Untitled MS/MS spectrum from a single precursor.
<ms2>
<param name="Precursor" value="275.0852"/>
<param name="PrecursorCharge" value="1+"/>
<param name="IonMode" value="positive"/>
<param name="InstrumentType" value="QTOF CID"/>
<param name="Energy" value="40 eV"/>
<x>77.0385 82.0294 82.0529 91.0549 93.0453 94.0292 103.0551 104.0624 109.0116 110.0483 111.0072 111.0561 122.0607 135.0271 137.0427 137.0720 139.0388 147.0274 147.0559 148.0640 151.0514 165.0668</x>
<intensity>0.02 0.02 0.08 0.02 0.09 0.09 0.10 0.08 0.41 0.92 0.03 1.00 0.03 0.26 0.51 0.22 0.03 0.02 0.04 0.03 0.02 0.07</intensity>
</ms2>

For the [M+H]+ case the neutral comes to 275.0852 - 1.0073 = 274.0779 Da.
Q: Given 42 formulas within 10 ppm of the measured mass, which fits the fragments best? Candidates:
C14H14N2O2S +1.2 ppm, 98%
C11H15FN2O3S -3.0 ppm, 100%
C7H11FN8OS +6.8 ppm, 98%
Tie-break: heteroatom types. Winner C14H14N2O2S (+1.2 ppm, RDBE 9); runner-up C11H15FN2O3S needs more element kinds.
My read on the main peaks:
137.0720 C7H9N2O+, loss of C7H6OS
137.0427 C8H9S+, loss of C6H6N2O2
135.0271 C8H7S+, loss of C6H8N2O2
111.0561 C5H7N2O+, loss of C9H8OS
110.0483 C5H6N2O+, loss of C9H9OS
109.0116 C6H5S+, loss of C8H10N2O2
94.0292 C5H4NO+, loss of C9H11NOS
93.0453 C5H5N2+, loss of C9H10O2S
82.0529 C4H6N2+, loss of C10H9O2S
Structure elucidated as CC(Sc1ccccc1)C(=O)Nc1ncccc1O; its formula is C14H14N2O2S.
